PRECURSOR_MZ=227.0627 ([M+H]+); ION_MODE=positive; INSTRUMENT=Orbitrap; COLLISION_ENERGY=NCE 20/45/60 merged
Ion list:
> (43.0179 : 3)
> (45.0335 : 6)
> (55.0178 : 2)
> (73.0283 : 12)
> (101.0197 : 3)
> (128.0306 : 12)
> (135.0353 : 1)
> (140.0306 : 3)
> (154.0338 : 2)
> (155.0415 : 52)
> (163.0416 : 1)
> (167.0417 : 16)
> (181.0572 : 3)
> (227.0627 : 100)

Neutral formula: C10H8F2N2O2
Predicted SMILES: O=C(O)CCn1cnc2cc(F)c(F)cc21
